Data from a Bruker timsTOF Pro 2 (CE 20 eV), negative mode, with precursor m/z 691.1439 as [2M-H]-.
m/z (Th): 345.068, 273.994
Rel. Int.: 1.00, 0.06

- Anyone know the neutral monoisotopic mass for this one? 346.0754
- What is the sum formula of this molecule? C14H19ClN2O4S
- Can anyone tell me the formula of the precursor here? C28H37Cl2N4O8S2-
- Write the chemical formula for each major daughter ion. 345.068 C14H18ClN2O4S-
